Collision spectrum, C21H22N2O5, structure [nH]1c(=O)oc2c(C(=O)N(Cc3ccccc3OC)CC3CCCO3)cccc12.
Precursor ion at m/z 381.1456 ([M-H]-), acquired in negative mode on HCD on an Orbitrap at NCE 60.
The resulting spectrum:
{"peaks": [[41.9981, 106], [93.0341, 33], [118.0294, 91], [120.0450, 494], [133.0164, 999], [134.0242, 246], [160.0399, 43], [229.0613, 190]]}
